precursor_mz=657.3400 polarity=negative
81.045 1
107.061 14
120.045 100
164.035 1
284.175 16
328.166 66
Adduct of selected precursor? [2M-H]-
Exact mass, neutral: 329.1739
Assigned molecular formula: C18H23N3O3
Formula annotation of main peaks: 328.166 C18H22N3O3-, 284.175 C17H22N3O-, 120.045 C7H6NO-, 107.061 C6H7N2-
Annotated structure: C(=O)(NC(C)c1cn(C(C)(C)C)nc1C)c1cccc(C(=O)O)c1
Instrument: Bruker timsTOF Pro 2
Which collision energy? 60 eV
CCS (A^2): 267.3
